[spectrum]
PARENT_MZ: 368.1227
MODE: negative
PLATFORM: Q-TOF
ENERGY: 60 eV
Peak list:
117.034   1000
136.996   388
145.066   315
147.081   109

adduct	[M-H]-
candidate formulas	C17H18F3N3O3 (-0.1 ppm), C13H25FN3O4PS (+3.3 ppm), C14H22F3N3O3S (-9.3 ppm); 95 CHNOPSFCl formulas within 10 ppm
formula	C17H18F3N3O3
precursor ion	C17H17F3N3O3-
groups	amide; benzene ring; trifluoromethyl
smiles	CC1(CNC(=O)c2cccc(-c3noc(C(F)(F)F)n3)c2)CCOCC1
